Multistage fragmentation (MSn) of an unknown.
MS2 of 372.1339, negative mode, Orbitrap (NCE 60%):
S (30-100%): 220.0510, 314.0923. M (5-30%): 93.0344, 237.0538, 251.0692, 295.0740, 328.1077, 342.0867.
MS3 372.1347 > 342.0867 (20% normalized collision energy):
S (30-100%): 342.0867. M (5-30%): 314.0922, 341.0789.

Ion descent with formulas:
C22H18N3O3- -(C2H6)-> C20H12N3O3-
Which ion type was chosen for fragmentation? [M-H]-. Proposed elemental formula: C22H19N3O3. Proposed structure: COc1cc2ncnc(Nc3ccc(Oc4ccccc4)cc3)c2cc1OC.
